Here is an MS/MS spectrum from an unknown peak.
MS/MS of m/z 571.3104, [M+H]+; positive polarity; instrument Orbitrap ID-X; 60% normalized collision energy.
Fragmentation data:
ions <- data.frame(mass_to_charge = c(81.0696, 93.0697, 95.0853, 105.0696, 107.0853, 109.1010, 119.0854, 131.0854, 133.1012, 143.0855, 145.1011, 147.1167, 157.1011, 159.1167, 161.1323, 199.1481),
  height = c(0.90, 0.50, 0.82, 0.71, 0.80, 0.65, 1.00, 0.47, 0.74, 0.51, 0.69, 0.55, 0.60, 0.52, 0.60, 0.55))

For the [M+H]+ case the neutral comes to 571.3104 - 1.0073 = 570.3031 Da.
Mass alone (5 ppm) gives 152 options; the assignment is C29H46O11, error -1.6 ppm, RDBE 7.
Interpretation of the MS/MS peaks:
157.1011 C12H13+, loss of C17H34O11
145.1011 C11H13+, loss of C18H34O11
133.1012 C10H13+, loss of C19H34O11
119.0854 C9H11+, loss of C20H36O11
109.1010 C8H13+, loss of C21H34O11
107.0853 C8H11+, loss of C21H36O11
105.0696 C8H9+, loss of C21H38O11
95.0853 C7H11+, loss of C22H36O11
81.0696 C6H9+, loss of C23H38O11
Structural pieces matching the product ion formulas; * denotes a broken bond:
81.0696 *CC=C(C)CC*
Likely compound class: Prenol lipids / Terpene glycosides
Note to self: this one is C=C1C(OC2OC(CO)C(O)C(O)C2O)CC2C(C)(C)C(O)CCC2(C)C1CCC(C)=CCOC(=O)CC(=O)O, C29H46O11.
